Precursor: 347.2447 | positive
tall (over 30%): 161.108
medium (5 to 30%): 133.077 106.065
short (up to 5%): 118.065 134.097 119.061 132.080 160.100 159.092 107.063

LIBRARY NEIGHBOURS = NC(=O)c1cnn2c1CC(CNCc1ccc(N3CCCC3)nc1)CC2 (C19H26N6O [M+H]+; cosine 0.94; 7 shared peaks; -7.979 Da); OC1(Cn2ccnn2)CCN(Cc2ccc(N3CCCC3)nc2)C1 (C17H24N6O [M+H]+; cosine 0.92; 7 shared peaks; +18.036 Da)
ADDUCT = [M+H]+
CANDIDATE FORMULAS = C19H30N4O2 (+1.6 ppm), C18H34O6 (+5.4 ppm), C12H27FN10O (+6.0 ppm), C17H29F3N4 (+8.6 ppm); 17 CHNOPSFCl formulas within 10 ppm
FORMULA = C19H30N4O2
GROUPS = amide, alcohol, tertiary amine, pyridine, piperidine, pyrrolidine
SMILES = CN(C)C(=O)CC1(O)CCCN(Cc2ccc(N3CCCC3)nc2)C1
NAME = 2-(3-hydroxy-1-{[6-(pyrrolidin-1-yl)pyridin-3-yl]methyl}piperidin-3-yl)-N,N-dimethylacetamide
INSTRUMENT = Bruker timsTOF Pro 2
COLLISION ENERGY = stepped 20/40/60 eV
CCS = 190.3
